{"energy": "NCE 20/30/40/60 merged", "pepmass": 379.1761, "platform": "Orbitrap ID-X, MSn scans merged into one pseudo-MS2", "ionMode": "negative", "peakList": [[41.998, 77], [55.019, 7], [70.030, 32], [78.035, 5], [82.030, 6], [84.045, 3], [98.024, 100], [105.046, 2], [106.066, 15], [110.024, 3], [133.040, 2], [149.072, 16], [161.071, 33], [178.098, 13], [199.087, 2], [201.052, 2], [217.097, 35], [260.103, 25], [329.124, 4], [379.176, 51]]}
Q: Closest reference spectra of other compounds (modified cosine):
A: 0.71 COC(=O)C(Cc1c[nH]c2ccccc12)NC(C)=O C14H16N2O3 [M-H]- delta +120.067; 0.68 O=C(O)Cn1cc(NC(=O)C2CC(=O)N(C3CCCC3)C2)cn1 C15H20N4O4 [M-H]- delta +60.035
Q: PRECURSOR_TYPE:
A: [M-H]-
Q: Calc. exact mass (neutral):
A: 380.1848
Q: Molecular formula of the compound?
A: C21H24N4O3
Q: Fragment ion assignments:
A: 260.103 C13H14N3O3-, 217.097 C12H13N2O2-, 161.071 C9H9N2O-, 149.072 C8H9N2O-, 106.066 C7H8N-, 98.024 C4H4NO2-, 70.030 C3H4NO-, 41.998 CNO-
Q: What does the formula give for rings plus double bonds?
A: 12
Q: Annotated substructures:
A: amide; lactam; benzene ring; pyridine
Q: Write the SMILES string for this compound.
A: O=C(CCNC(=O)C1CC(=O)N(Cc2ccccc2)C1)NCc1cccnc1
Q: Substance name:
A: 3-[(1-benzyl-5-oxopyrrolidin-3-yl)formamido]-N-[(pyridin-3-yl)methyl]propanamide
